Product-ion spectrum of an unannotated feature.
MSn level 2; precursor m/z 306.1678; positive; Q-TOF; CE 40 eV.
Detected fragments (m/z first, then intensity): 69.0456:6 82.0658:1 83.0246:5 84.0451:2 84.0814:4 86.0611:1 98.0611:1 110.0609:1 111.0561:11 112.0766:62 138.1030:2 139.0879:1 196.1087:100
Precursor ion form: [M+H]+
What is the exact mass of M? 305.1600
Precursor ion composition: C13H20N7O2+
Note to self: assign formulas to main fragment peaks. 196.1087 C9H14N3O2+; 112.0766 C6H10NO+; 111.0561 C5H7N2O+; 83.0246 C3H3N2O+; 69.0456 C3H5N2+
Any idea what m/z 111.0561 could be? C5H7N2O+
What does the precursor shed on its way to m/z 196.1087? C4H6N4
Neutral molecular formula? C13H19N7O2
What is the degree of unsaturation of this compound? 8
Contained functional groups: tertiary amine, morpholine
Structure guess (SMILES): Cc1noc(C2CN(Cc3nnnn3C3CC3)CC(C)O2)n1
